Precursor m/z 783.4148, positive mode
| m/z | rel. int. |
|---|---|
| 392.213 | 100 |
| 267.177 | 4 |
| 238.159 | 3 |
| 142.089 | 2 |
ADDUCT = [2M+H]+
FORMULA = C19H29N5O2S
SMILES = O=C1CC(CNCc2sc(C)nc2C)C(c2cnn(C)c2C)N1CCOC
INSTRUMENT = Bruker timsTOF Pro 2
COLLISION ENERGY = 20 eV
CCS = 282.4
